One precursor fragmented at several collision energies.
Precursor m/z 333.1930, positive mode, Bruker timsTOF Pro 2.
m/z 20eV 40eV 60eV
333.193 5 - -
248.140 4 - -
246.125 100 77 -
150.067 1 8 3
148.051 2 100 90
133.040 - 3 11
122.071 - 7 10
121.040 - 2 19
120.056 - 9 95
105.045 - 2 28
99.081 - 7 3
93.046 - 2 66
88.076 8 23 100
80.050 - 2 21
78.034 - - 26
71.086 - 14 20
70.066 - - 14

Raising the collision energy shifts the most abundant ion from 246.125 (C13H16N3O2+) to 88.076 (C4H10NO+).
1. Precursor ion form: [M+H]+
2. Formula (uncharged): C17H24N4O3
3. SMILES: CCC(C)Cc1nc(-c2cc(CN3CCOCC3)c[nH]c2=O)no1
